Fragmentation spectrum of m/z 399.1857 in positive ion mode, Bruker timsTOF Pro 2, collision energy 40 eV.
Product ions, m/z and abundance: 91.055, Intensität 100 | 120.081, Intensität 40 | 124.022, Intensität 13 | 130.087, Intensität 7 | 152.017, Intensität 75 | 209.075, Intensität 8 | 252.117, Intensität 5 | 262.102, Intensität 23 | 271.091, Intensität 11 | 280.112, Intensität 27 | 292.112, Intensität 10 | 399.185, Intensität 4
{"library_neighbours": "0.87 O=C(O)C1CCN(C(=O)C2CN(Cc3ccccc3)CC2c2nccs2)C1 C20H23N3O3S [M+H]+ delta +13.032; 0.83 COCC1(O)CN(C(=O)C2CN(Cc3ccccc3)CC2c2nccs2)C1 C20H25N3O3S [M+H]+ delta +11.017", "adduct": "[M+H]+", "neutral_mass": "398.1776", "candidate_formulas": "C21H26N4O2S (+2.0 ppm), C12H27ClN8O5 (-2.2 ppm), C11H24F2N10O2S (+3.0 ppm), C14H23FN10OS (+5.8 ppm); 102 CHNOPSFCl formulas within 10 ppm", "formula": "C21H26N4O2S", "diagnostic_ions": "91.055 = benzyl/tropylium", "smiles": "CC1C(=O)NCCCN1C(=O)C1CN(Cc2ccccc2)CC1c1nccs1"}
